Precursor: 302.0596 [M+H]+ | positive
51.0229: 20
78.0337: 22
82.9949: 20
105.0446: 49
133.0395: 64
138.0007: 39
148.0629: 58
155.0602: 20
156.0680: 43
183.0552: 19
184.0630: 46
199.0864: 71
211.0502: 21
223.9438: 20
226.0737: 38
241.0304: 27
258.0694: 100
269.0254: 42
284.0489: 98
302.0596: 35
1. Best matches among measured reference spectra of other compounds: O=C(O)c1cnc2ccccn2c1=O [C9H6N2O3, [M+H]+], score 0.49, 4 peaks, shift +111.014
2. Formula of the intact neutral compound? C14H11N3O3S
3. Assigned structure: COc1ccc2nc(Sc3ncccc3C(=O)O)[nH]c2c1
4. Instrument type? Orbitrap ID-X, MSn scans merged into one pseudo-MS2
5. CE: merged NCE 20/30/40/60
